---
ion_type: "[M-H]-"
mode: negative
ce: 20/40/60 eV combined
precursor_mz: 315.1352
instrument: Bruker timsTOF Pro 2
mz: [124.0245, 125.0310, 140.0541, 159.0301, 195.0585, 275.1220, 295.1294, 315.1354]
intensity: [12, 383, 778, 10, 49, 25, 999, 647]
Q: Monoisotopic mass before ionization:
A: 316.1421
Q: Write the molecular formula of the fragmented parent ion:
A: C15H21F2N2OS-
Q: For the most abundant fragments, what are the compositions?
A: 295.1294 C15H20FN2OS-, 195.0585 C9H11N2OS-, 140.0541 C7H10NS-, 125.0310 C6H7NS-
Q: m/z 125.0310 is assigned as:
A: C6H7NS-
Q: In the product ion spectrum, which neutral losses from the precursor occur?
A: FH (hydrogen fluoride) to 295.1294
Q: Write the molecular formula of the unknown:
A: C15H22F2N2OS
Q: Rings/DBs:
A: 5
Q: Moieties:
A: amide, thiazole
Q: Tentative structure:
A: CC(C)(C)c1csc(CNC(=O)C2CCC(F)(F)CC2)n1
